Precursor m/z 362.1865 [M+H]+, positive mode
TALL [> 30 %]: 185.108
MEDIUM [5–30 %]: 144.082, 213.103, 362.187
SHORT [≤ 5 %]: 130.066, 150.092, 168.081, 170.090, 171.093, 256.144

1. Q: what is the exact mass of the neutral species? 361.1790
2. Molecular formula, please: C22H23N3O2
3. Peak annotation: 213.103 C13H13N2O+; 185.108 C12H13N2+; 144.082 C10H10N+; 130.066 C9H8N+
4. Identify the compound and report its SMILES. Cc1nn(-c2ccccc2)c(C)c1CC(=O)N1c2ccccc2OCC1C
5. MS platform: Bruker timsTOF Pro 2
6. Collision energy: 40 eV
7. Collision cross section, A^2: 191.1
